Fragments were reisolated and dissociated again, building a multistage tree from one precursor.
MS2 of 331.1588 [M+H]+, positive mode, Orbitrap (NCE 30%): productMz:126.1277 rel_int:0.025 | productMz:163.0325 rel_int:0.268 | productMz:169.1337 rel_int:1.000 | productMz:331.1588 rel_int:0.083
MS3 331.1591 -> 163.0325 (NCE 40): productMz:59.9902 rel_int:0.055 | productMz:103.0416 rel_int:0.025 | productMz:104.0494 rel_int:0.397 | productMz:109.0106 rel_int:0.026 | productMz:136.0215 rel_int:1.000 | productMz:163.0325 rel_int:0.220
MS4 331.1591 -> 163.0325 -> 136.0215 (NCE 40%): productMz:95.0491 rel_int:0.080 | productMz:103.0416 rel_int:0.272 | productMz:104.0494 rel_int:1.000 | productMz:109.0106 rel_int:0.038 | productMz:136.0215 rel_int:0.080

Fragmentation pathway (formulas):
C17H23N4OS+ -(C9H16N2O)-> C8H7N2S+ -(CHN)-> C7H6NS+
State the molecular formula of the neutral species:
C17H22N4OS
Candidate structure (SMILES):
CCN1CCC(CNC(=O)c2nc(-c3ccccc3)ns2)CC1
